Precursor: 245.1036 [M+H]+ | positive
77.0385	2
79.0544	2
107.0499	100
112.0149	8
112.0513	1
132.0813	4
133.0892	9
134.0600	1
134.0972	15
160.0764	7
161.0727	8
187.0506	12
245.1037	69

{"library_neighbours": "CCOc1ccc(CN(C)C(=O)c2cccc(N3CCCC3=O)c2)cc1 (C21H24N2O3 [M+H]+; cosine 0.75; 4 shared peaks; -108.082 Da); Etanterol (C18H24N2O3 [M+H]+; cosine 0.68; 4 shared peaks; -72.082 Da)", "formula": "C12H12N4O2", "rdbe": "9", "smiles": "O=C(c1nc(=O)[nH][nH]1)N1CCc2c(C)cccc21", "instrument": "Bruker timsTOF Pro 2", "collision_energy": "20 eV", "ccs": "151.0"}
